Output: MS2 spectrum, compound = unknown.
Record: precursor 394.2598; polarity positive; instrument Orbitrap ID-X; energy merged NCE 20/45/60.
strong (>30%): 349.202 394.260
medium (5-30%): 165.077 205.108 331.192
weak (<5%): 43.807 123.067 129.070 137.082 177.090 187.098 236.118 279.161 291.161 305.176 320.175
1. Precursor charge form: [M+H]+
2. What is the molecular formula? C23H31N5O
3. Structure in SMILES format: CN(C)CC1CC(O)CN1c1cc(N2CCC(=Cc3ccccc3)CC2)ncn1
